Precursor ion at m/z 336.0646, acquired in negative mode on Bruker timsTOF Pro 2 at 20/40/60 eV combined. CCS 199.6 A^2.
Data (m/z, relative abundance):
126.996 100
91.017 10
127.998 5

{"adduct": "[M-H]-", "candidate_formulas": "C16H16ClNO5 (+0.5 ppm), C13H18F2NO3PS (+1.7 ppm), C8H21FN3O4PS2 (+7.0 ppm), C13H15F3NO4P (+8.3 ppm), C11H13F6NO4 (-8.9 ppm); 95 CHNOPSFCl formulas within 10 ppm", "formula": "C16H16ClNO5", "fragments": "126.996 C6H4ClO-; 91.017 C6H3O-", "smiles": "Cc1cc(C(=O)O)oc1C(=O)NCC(C)Oc1cccc(Cl)c1"}
